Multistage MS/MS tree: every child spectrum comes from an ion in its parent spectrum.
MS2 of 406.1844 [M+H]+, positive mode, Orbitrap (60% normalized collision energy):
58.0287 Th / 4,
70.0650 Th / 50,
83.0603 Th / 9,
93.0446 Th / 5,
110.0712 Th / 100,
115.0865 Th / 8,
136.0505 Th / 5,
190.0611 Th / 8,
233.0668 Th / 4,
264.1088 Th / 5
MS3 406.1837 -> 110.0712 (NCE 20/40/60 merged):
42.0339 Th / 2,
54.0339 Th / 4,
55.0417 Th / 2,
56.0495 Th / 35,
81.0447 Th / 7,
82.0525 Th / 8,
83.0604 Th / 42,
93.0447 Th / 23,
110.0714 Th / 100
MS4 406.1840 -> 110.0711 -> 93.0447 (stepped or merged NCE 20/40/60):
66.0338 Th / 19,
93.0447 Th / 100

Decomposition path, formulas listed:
C17H24N7O5+ -(C12H16N4O5)-> C5H8N3+ -(H3N)-> C5H5N2+
Molecular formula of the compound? C17H23N7O5. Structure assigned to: Taltirelin. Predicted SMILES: CN1C(=O)CC(C(=O)NC(Cc2cnc[nH]2)C(=O)N2CCCC2C(N)=O)NC1=O.
